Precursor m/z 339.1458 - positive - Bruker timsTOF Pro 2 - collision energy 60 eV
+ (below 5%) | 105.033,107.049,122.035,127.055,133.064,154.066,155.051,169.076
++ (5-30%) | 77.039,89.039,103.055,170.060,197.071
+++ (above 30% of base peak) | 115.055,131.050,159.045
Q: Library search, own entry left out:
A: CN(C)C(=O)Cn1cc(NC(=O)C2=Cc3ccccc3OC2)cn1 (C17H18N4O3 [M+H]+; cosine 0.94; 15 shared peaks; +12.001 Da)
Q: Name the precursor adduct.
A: [M+H]+
Q: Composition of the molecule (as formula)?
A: C18H18N4O3
Q: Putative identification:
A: N-{1-[(cyclopropylcarbamoyl)methyl]-1H-pyrazol-4-yl}-2H-chromene-3-carboxamide
Q: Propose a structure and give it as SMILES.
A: O=C(Cn1cc(NC(=O)C2=Cc3ccccc3OC2)cn1)NC1CC1
